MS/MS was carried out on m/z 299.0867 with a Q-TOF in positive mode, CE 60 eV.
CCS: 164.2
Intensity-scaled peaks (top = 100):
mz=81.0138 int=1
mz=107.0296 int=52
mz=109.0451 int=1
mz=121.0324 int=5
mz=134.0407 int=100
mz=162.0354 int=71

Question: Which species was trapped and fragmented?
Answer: [M+H]+
Question: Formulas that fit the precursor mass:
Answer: C13H15FN2O3S (+2.3 ppm), C13H18N2O2S2 (-5.2 ppm), C13H18ClF3S (+8.2 ppm), C7H15ClF4N4O2 (-8.5 ppm); 51 CHNOPSFCl formulas within 10 ppm
Question: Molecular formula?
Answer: C13H15FN2O3S
Question: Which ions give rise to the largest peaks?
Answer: 162.0354 C9H5FNO+; 134.0407 C8H5FN+; 121.0324 C4H9O2S+
Question: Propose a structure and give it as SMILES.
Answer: CS(=O)(=O)CCCNC(=O)c1c[nH]c2ccc(F)cc12
